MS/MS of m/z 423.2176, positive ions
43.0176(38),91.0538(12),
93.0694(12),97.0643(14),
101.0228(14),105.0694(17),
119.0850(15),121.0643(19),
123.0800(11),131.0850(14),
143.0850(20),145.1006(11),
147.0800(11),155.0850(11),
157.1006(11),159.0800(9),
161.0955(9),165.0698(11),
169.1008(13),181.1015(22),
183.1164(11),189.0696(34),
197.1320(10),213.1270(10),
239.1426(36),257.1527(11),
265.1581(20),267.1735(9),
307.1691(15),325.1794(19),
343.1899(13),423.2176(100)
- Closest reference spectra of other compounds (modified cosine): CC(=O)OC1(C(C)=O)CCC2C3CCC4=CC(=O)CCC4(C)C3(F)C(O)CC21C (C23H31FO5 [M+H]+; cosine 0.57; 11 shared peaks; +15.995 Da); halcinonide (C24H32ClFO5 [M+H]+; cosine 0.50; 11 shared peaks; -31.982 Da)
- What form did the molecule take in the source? [M+H]+
- Neutral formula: C23H31FO6
- Fragment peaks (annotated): 325.1794 C21H25O3+; 265.1581 C19H21O+; 239.1426 C17H19O+; 143.0850 C11H11+; 43.0176 C2H3O+
- Can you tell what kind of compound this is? Steroids and steroid derivatives / Pregnane steroids
- Structural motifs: ester, ketone, alcohol, steroid-type tetracycle
- Title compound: Fludrocortisone acetate
- Top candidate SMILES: CC(=O)OCC(=O)C1(O)CCC2C3CCC4=CC(=O)CCC4(C)C3(F)C(O)CC21C
- Instrument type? Orbitrap ID-X, MSn scans merged into one pseudo-MS2
- CE: NCE 20/30/40/60 merged
